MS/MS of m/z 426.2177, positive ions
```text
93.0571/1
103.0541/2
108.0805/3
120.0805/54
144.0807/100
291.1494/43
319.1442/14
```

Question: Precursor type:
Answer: [M+H]+
Question: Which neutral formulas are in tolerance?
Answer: C27H27N3O2 (+0.2 ppm), C20H37Cl2NO4 (+1.1 ppm), C22H27F4N3O (+3.3 ppm), C11H27F4N9O4 (-4.2 ppm); 50 CHNOPSFCl formulas within 5 ppm
Question: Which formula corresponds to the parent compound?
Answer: C27H27N3O2
Question: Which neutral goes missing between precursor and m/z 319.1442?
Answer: C7H9N
Question: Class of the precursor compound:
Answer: Organic acids and derivatives > Carboxylic acids and derivatives > Amino acids, peptides, and analogues
Question: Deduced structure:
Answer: Cc1[nH]c2ccccc2c1CC(=O)NC(Cc1ccccc1)C(=O)N(C)c1ccccc1
Question: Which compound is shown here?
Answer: pf74
Question: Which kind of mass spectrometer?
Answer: Orbitrap ID-X
Question: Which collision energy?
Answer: stepped or merged NCE 15/20/60
